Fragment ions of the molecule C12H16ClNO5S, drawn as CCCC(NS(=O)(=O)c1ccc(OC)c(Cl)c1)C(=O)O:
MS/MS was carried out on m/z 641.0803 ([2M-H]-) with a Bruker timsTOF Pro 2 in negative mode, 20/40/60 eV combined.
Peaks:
320.0365	100	C12H15ClNO5S-
204.9729	28	C7H6ClO3S-
219.9843	17	C7H7ClNO3S-
111.0007	3	C6H4Cl-
Collision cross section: 230.8
